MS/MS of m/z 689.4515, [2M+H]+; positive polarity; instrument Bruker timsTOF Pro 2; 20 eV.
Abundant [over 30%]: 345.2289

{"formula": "C19H28N4O2"}
